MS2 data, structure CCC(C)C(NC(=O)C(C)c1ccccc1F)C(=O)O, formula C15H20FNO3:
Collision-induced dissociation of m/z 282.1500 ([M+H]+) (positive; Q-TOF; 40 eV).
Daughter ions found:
77.039 6
86.097 19
103.055 52
123.061 100
